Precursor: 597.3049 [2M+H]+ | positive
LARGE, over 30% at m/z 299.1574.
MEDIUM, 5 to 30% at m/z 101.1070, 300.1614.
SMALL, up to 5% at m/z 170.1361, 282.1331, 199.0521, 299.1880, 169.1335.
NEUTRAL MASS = 298.1493
FORMULA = C15H20F2N2O2
PRECURSOR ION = C30H41F4N4O4+
GROUPS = amide; secondary amine; benzene ring; piperazine; aryl fluoride
SMILES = CC1CN(C(=O)CCCOc2ccc(F)cc2F)CCN1
INSTRUMENT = Bruker timsTOF Pro 2
COLLISION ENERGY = 40 eV
CCS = 236.7
